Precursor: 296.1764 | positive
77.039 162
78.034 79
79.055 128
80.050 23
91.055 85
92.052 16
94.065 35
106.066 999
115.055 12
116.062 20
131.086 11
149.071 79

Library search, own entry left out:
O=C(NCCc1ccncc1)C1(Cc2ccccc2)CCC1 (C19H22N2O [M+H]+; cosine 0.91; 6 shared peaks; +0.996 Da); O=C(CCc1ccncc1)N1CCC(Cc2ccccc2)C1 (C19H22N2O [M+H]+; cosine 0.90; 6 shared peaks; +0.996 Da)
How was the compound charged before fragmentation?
[M+H]+
Which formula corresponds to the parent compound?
C18H21N3O
Connectivity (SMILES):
Cc1ccncc1CNC(=O)NCC1CC1c1ccccc1
Instrument:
Bruker timsTOF Pro 2
Energy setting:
60 eV
